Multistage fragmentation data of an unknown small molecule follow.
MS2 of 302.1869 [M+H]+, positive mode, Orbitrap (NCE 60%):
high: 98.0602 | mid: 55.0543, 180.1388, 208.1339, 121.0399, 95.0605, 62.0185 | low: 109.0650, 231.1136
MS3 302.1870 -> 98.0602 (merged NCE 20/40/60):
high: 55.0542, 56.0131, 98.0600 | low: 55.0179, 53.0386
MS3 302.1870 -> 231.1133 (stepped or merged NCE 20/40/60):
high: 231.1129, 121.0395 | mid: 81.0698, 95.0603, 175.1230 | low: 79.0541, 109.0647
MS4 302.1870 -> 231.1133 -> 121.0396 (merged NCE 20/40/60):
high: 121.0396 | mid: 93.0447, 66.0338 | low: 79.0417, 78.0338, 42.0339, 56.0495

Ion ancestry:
C17H24N3O2+ -(C12H16N2O)-> C5H8NO+
C17H24N3O2+ -(C4H9N)-> C13H15N2O2+ -(C7H10O)-> C6H5N2O+
formula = C17H23N3O2
smiles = O=C(Nc1ccncc1)C1CCCCC1C(=O)N1CCCC1
